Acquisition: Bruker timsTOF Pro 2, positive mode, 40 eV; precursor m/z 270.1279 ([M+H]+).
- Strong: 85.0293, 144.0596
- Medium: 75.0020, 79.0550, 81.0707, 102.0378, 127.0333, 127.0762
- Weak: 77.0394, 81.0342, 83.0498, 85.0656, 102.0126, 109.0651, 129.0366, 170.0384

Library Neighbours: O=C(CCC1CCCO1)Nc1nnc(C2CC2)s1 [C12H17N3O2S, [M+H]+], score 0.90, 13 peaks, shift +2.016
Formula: C12H19N3O2S
Smiles: CC(C)c1nnc(NC(=O)CCC2CCCO2)s1
Name: 3-(oxolan-2-yl)-N-[5-(propan-2-yl)-1,3,4-thiadiazol-2-yl]propanamide
